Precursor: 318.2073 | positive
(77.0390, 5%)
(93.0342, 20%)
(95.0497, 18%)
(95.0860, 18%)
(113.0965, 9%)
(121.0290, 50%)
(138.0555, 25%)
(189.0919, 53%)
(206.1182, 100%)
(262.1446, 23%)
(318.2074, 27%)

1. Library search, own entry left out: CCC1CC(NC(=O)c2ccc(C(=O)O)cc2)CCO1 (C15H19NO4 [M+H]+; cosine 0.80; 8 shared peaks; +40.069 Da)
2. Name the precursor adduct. [M+H]+
3. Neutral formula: C19H27NO3
4. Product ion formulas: 262.1446 C15H20NO3+; 206.1182 C12H16NO2+; 189.0919 C12H13O2+; 138.0555 C7H8NO2+; 121.0290 C7H5O2+
5. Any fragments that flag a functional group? 77.0390 = phenyl
6. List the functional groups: amide, benzene ring
7. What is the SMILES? CC1(C)CC(NC(=O)c2cccc(OC3CCCC3)c2)CCO1
8. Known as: 3-(cyclopentyloxy)-N-(2,2-dimethyloxan-4-yl)benzamide
9. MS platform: Bruker timsTOF Pro 2
10. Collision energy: stepped 20/40/60 eV
11. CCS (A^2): 185.6
